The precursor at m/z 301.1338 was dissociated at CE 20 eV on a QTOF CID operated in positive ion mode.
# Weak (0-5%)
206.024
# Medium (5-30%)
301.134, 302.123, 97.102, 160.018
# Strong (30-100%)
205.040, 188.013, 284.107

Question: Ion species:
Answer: [M+H]+
Question: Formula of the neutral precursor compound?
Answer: C12H20N4O3S
Question: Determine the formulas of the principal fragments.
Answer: 284.107 C12H18N3O3S+, 205.040 C5H9N4O3S+, 188.013 C5H6N3O3S+, 97.102 C7H13+
Question: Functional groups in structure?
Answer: amide, sulfonamide, pyrazole
Question: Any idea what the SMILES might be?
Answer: NS(=O)(=O)c1cnn(CC(=O)NC2CCCCCC2)c1
